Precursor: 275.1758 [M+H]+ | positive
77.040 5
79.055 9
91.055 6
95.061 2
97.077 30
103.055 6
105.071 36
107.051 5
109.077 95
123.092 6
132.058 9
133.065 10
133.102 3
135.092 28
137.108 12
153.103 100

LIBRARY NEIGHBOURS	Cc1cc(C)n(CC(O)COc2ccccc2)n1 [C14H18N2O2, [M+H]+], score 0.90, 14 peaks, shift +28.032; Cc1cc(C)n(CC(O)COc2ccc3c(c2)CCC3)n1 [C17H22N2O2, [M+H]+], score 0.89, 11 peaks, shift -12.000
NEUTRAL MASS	274.1681
CANDIDATE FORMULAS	C9H22N8S (-1.1 ppm), C16H22N2O2 (+1.4 ppm), C15H27ClO2 (-5.2 ppm), C9H19FN8O (+7.1 ppm); 8 CHNOPSFCl formulas within 10 ppm
FORMULA	C16H22N2O2
PRECURSOR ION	C16H23N2O2+
SMILES	CCc1cccc(OCC(O)Cn2nc(C)cc2C)c1
NAME	1-(3,5-dimethyl-1H-pyrazol-1-yl)-3-(3-ethylphenoxy)propan-2-ol
INSTRUMENT	Bruker timsTOF Pro 2
COLLISION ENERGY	40 eV
CCS	168.2
